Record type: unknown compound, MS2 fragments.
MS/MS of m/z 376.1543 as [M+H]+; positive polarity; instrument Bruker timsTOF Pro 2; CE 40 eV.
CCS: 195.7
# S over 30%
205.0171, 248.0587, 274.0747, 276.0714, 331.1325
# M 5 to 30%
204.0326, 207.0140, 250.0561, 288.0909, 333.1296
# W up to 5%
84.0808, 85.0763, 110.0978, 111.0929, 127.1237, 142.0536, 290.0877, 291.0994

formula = C18H22ClN5O2
smiles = c1(-n2ccc(C(=O)N3CCN(C(C)(C)C(N)=O)CC3)n2)cccc(Cl)c1
